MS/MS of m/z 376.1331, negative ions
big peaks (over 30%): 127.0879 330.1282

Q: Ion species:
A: [M+HCOO]-
Q: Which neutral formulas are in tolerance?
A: C17H21N3O2S (-1.7 ppm), C8H23FN7O2PS (-2.0 ppm), C13H17N9S (+6.4 ppm); 53 CHNOPSFCl formulas within 10 ppm
Q: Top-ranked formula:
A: C17H21N3O2S
Q: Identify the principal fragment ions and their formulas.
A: 330.1282 C17H20N3O2S-, 127.0879 C6H11N2O-
Q: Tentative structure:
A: CNC(=O)C1CCCN1C(=O)NCCc1csc2ccccc12
Q: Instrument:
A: Bruker timsTOF Pro 2
Q: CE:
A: 20 eV
Q: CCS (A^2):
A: 191.8
